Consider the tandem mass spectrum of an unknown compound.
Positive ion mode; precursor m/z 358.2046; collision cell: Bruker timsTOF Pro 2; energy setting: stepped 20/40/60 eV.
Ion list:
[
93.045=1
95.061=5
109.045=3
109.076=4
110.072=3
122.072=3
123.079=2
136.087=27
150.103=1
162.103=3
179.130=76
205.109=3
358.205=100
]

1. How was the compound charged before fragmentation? [M+H]+
2. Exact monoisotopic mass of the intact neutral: 357.1965
3. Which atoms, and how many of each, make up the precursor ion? C19H25FN5O+
4. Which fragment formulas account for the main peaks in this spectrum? 136.087 C7H10N3+, 109.076 C6H9N2+, 95.061 C5H7N2+
5. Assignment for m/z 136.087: C7H10N3+
6. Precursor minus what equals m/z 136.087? C12H15FN2O
7. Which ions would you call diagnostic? 109.045 = fluorobenzyl
8. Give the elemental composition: C19H24FN5O
9. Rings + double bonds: 10
10. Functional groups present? aniline nitrogen, urea, benzene ring, piperazine, pyrimidine, aryl fluoride
11. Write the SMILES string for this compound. Cc1nccc(N2CCN(C(=O)NC(C)Cc3ccccc3F)CC2)n1
12. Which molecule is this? N-[1-(2-fluorophenyl)propan-2-yl]-4-(2-methylpyrimidin-4-yl)piperazine-1-carboxamide
